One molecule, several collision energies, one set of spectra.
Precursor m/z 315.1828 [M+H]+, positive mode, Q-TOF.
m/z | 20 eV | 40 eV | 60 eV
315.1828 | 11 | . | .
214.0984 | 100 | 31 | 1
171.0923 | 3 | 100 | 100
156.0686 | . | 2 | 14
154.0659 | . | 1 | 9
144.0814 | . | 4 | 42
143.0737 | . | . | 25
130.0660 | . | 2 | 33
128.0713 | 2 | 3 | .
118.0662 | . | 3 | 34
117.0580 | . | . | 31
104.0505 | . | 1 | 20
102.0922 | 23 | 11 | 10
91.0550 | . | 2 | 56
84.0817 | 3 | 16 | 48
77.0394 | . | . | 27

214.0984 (C12H12N3O+) rules the low-energy spectrum, and 171.0923 (C11H11N2+) rules the high-energy one.
- Molecular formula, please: C17H22N4O2
- Compound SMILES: N(CCc1ccn(-c2ccccc2)n1)C(=O)N1CCCC(O)C1
